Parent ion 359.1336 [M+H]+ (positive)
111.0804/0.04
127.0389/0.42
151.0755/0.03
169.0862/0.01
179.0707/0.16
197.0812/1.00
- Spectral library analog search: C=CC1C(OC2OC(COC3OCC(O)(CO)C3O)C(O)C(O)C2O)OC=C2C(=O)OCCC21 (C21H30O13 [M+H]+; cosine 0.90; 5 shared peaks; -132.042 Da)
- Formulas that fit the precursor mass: C16H22O9 (-0.2 ppm), C17H21ClF2N2O2 (+1.0 ppm), C17H26O4S2 (-2.6 ppm), C10H23N4O8P (+2.7 ppm); 47 CHNOPSFCl formulas within 5 ppm
- What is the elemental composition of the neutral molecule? C16H22O9
- Which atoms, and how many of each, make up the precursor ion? C16H23O9+
- Observed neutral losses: C6H10O5 (an anhydrohexose) to 197.0812, C6H12O6 (a hexose) to 179.0707
- Report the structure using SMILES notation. C=CC1C(OC2OC(CO)C(O)C(O)C2O)OC=C2C(=O)OCCC21
- Name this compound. Sweroside
- Which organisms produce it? Swertia japonica, Lonicera japonica, Gentiana lutea, Swertia punicea and 72 more
- Instrument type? Orbitrap ID-X
- Energy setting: 20% (normalized)
